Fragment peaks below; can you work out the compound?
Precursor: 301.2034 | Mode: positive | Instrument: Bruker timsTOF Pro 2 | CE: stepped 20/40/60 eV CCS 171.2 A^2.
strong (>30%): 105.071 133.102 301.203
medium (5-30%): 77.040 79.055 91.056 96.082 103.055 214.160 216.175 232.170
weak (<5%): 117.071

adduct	[M+H]+
neutral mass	300.1950
fragments	232.170 C15H22NO+, 216.175 C15H22N+, 214.160 C15H20N+, 133.102 C10H13+, 105.071 C8H9+, 103.055 C8H7+, 96.082 C6H10N+, 91.056 C7H7+
formula	C17H24N4O
groups	alcohol; tertiary amine; benzene ring; pyrrolidine
smiles	CCc1ccc(CCN2CCC(O)(Cn3ccnn3)C2)cc1
name	1-[2-(4-ethylphenyl)ethyl]-3-[(1H-1,2,3-triazol-1-yl)methyl]pyrrolidin-3-ol
